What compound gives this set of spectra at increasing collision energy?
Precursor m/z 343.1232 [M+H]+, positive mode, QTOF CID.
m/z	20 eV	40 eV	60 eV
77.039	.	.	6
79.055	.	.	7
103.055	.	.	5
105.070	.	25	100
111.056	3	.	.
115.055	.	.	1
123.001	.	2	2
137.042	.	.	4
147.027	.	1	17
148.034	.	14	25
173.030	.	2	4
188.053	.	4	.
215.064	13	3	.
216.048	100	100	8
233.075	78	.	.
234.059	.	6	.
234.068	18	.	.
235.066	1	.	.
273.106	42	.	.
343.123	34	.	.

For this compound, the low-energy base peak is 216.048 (C12H10NOS+) and the high-energy base peak is 105.070 (C8H9+).
- Top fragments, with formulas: 273.106 C15H17N2OS+; 233.075 C12H13N2OS+; 216.048 C12H10NOS+; 215.064 C12H11N2S+; 105.070 C8H9+
- Composition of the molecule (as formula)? C17H18N4O2S
- Compound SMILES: c1(Cc2nc(C(=O)NC(C)(C)c3ncon3)cs2)ccc(C)cc1
